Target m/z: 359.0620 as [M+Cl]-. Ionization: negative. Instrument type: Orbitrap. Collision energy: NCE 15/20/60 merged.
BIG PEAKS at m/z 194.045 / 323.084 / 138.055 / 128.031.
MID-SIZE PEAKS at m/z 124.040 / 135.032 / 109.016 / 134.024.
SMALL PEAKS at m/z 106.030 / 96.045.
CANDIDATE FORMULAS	C7H16ClF3N6O3 (+0.5 ppm), C15H14F2N2O4 (+1.3 ppm), C16H10F2N6 (-2.8 ppm), C11H18F5O3P (+3.8 ppm), C26H12 (-4.0 ppm); 37 CHNOPSFCl formulas within 5 ppm
FORMULA	C15H14F2N2O4
FRAGMENTS	323.084 C15H13F2N2O4-, 194.045 C9H8NO4-, 106.030 C6H4NO-, 96.045 C5H6NO-
SMILES	c1c(F)ccc(NC(=O)Cn2cc(OC)c(=O)cc2CO)c1F
